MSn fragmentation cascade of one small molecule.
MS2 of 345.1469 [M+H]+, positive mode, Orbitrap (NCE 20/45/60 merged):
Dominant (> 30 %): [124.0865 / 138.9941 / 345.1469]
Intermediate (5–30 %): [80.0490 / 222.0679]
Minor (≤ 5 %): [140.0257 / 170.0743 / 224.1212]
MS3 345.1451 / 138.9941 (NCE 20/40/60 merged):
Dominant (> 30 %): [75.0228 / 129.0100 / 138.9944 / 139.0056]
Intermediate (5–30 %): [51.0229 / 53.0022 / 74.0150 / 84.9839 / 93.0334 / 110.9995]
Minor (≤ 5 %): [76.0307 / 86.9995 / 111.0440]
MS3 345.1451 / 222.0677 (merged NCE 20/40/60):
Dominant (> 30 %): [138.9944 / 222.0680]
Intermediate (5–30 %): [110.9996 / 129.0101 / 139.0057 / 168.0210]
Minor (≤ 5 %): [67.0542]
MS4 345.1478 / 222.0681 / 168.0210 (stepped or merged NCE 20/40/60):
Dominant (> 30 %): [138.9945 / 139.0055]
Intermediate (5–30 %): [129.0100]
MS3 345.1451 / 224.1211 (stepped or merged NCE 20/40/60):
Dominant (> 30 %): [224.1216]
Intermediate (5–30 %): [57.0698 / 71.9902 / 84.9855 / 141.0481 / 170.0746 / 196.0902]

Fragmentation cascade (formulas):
C18H22ClN4O+, minus C11H18N4 gives C7H4ClO+
C18H22ClN4O+, minus C6H9N3 gives C12H13ClNO+, minus C4H6 gives C8H7ClNO+
Formula: C18H21ClN4O
Smiles: Cc1cc(N(C)C2CCN(C(=O)c3cccc(Cl)c3)CC2)ncn1
